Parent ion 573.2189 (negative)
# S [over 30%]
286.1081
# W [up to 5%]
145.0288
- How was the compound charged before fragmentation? [2M-H]-
- Exact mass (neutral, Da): 287.1133
- What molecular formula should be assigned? C14H16F3NO2
- MS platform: Bruker timsTOF Pro 2
- CE: 40 eV
- CCS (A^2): 245.1
